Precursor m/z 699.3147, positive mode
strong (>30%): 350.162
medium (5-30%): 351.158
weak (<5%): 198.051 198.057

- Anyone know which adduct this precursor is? [2M+H]+
- What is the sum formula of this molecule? C19H19N5O2
- State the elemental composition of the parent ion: C38H39N10O4+
- Groups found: amide, benzene ring, pyridine
- Which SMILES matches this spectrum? c1ccccc1Oc1ncccc1C(=O)N1CCn2c(CC)nnc2C1
- Which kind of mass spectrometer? Bruker timsTOF Pro 2
- Collision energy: 40 eV
- CCS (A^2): 253.6
